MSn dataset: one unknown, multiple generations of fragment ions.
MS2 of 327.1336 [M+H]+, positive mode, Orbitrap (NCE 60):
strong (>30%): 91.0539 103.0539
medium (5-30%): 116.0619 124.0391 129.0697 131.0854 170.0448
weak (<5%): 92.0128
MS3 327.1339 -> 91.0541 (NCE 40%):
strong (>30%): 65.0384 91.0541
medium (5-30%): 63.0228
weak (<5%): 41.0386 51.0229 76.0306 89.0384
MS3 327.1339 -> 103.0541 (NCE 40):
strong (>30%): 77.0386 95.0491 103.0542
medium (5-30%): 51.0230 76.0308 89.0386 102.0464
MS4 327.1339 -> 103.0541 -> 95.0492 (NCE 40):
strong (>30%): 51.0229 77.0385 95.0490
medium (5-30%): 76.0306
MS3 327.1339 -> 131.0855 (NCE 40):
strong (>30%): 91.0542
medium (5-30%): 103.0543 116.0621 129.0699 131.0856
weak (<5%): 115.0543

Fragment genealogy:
C18H19N2O4+ -(C11H12N2O4)-> C7H7+
C18H19N2O4+ -(C10H12N2O4)-> C8H7+
C18H19N2O4+ -(C8H8N2O4)-> C10H11+
FORMULA: C18H18N2O4
SMILES: COc1cc(C(=O)O)nc(C(=O)NCC2(c3ccccc3)CC2)c1
